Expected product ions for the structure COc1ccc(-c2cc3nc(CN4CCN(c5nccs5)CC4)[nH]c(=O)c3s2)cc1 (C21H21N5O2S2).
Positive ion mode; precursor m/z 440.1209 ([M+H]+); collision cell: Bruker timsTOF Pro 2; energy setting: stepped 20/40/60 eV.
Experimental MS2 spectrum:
80.0498:8 82.0653:30 101.0169:15 127.0327:62 139.0326:7 153.0483:15 182.0750:58 184.0713:3 244.0428:5 271.0545:4 314.0955:4 440.1210:100
CCS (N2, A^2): 212.6
